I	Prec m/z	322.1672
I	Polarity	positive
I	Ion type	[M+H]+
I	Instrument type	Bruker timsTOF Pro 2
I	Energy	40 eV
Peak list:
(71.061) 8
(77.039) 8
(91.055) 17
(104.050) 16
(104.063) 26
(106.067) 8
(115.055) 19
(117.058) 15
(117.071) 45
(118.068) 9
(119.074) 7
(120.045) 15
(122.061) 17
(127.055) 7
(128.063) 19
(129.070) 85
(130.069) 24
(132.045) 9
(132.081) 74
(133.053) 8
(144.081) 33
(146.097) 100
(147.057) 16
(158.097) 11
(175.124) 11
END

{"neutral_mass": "321.1590", "formula": "C18H19N5O", "fragments": "146.097 C10H12N+, 144.081 C10H10N+, 132.081 C9H10N+, 129.070 C10H9+, 117.071 C9H9+", "diagnostic_ions": "91.055 = benzyl/tropylium", "rdbe": "12", "groups": "amide, primary amine, benzene ring, pyrrolidine", "smiles": "C1(c2ccccc2)CN(C(=O)Cn2nnc3ccccc32)CC1N"}
